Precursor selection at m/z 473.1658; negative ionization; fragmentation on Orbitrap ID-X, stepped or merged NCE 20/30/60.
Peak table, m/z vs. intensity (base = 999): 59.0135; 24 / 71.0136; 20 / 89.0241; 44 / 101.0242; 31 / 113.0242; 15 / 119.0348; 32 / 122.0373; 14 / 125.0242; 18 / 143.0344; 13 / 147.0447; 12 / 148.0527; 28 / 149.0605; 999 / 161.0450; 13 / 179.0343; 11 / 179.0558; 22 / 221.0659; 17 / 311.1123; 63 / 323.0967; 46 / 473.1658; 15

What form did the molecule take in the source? [M-H]-. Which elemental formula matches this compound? C21H30O12. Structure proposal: C=CCc1ccc(OC2OC(CO)C(O)C(O)C2O)c(OC2OC(CO)C(O)C(O)C2O)c1. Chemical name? 3,4-Dihydroxyallylbenzene 3,4-di-O-glucoside.
